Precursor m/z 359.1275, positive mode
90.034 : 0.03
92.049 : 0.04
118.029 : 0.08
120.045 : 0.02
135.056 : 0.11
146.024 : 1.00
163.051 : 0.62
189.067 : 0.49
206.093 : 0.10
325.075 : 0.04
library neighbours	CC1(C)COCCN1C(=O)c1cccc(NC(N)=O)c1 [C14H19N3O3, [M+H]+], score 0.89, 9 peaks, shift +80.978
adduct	[M+H]+
formula	C18H19ClN4O2
smiles	NC(=O)Nc1cccc(C(=O)N2CCNCC2c2cccc(Cl)c2)c1
name	{3-[2-(3-chlorophenyl)piperazine-1-carbonyl]phenyl}urea
instrument	Bruker timsTOF Pro 2
collision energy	40 eV
ccs	187.2
